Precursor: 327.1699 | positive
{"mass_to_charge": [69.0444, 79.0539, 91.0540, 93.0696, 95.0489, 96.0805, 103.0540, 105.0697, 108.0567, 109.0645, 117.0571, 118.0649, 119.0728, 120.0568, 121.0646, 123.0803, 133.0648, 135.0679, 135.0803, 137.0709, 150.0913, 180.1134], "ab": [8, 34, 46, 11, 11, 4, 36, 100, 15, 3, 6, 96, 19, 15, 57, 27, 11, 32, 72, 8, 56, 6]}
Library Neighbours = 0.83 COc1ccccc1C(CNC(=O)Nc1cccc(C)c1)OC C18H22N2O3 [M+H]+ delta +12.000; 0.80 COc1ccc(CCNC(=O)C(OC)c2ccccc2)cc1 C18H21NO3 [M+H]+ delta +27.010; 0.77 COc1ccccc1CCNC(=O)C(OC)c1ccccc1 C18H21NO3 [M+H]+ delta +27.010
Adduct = [M+H-H2O]+
Neutral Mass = 344.1736
Formula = C19H24N2O4
Diagnostic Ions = 91.0540 = benzyl/tropylium
Smiles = COc1cccc(C(O)CNC(=O)NC(C)c2cccc(OC)c2)c1
Instrument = Orbitrap ID-X
Collision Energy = 60% (normalized)
